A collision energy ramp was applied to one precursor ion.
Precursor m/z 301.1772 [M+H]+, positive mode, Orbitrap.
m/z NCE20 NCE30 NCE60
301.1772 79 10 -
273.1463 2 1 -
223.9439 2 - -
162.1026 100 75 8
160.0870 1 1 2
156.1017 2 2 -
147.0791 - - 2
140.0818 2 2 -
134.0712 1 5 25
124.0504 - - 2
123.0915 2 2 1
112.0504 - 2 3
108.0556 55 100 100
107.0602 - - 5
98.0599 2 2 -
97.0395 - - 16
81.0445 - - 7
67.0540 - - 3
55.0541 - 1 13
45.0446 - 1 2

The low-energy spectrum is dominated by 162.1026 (C9H12N3+), the high-energy spectrum by 108.0556 (C5H6N3+).
Q: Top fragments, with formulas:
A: 162.1026 C9H12N3+; 134.0712 C7H8N3+; 108.0556 C5H6N3+; 97.0395 C4H5N2O+; 55.0541 C4H7+
Q: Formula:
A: C15H20N6O
Q: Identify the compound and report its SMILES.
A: C1(Nc2cc(OCC)ncn2)CCN(c2cnccn2)CC1
